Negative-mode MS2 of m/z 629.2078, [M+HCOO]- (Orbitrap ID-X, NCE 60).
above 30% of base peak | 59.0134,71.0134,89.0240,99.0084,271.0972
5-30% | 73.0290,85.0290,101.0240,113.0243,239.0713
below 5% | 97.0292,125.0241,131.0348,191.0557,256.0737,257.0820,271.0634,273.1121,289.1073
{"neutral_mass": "584.2105", "precursor_ion": "C28H37O16-", "fragments": "271.0972 C16H15O4-, 239.0713 C15H11O3-, 101.0240 C4H5O3-, 99.0084 C4H3O3-, 89.0240 C3H5O3-, 73.0290 C3H5O2-, 71.0134 C3H3O2-, 59.0134 C2H3O2-", "diagnostic_ions": "113.0243 = hexuronic-acid or hexose ring fragment; 59.0134 = acetate or sugar cross-ring ion", "formula": "C27H36O14", "rdbe": "10", "class": "Organoheterocyclic compounds > Benzopyrans", "groups": "alcohol; methoxy; glycoside; benzene ring", "smiles": "COc1c2c(cc3oc(C)cc(=O)c13)OC(C(C)(C)OC1OC(COC3OCC(O)(CO)C3O)C(O)C(O)C1O)C2"}
